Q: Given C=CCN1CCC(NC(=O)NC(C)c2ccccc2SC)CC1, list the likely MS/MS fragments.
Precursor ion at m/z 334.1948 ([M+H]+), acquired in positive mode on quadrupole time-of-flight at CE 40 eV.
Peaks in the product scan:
82.0656/9 "C5H8N+"
96.0813/11 "C6H10N+"
124.1125/100 "C8H14N+"
125.0716/25 "C6H9N2O+"
135.0267/10 "C8H7S+"
136.0345/84 "C8H8S+"
151.0579/72 "C9H11S+"
167.1183/62 "C9H15N2O+"
